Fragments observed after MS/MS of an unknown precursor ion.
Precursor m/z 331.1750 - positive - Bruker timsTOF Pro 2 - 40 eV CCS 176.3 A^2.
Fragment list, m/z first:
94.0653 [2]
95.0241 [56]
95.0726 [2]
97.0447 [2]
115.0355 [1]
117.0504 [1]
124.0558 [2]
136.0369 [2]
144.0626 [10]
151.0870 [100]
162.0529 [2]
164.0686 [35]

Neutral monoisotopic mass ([M+H]+): 331.1750 - 1.0073 = 330.1677 Da
Taking C15H21F3N4O from the 42 candidates at 10 ppm (+3.0 ppm error, RDBE 6).
Here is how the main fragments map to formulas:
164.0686 C7H9F3N+, loss of C8H13N3O
151.0870 C8H11N2O+, loss of C7H11F3N2
95.0241 C4H3N2O+, loss of C11H19F3N2
Q: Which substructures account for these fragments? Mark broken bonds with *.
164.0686 *CC12CNCC1(C(F)(F)F)C2
151.0870 *C(=O)c1ccn(CC(C)C)n1
95.0241 *C(=O)c1ccn(*)n1
So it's CC(C)Cn1ccc(C(=O)NCC23CNCC2(C(F)(F)F)C3)n1, which fits C15H21F3N4O.
